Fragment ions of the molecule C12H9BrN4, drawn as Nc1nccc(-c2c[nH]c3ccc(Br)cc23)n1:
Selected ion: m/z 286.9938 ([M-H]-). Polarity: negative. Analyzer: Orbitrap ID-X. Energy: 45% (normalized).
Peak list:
| mz | norm. int. |
| :-: | :-: |
| 41.014 | 23 |
| 50.003 | 30 |
| 78.918 | 162 |
| 92.025 | 999 |
| 193.960 | 308 |
| 218.955 | 110 |
| 244.971 | 66 |
| 286.993 | 359 |
